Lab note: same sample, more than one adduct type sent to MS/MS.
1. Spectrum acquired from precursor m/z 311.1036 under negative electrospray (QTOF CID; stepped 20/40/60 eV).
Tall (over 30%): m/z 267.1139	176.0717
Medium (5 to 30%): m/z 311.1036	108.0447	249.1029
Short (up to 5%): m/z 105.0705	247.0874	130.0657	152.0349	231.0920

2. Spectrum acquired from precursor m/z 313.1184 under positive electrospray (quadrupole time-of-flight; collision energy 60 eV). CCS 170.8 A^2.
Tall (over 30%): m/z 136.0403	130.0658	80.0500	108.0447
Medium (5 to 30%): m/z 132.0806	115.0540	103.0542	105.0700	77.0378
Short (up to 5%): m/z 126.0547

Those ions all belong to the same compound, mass 312.1109 from 311.1036 as [M-H]-; 312.1111 from 313.1184 as [M+H]+.
formula	C17H16N2O4
fragments	from the [M-H]- precursor, 267.1139 C16H15N2O2-, 249.1029 C16H13N2O-, 176.0717 C10H10NO2-, 108.0447 C6H6NO-, 105.0705 C8H9-
smiles	Cc1ccc(C(=O)N2Cc3ccccc3CC2C(=O)O)c(=O)[nH]1
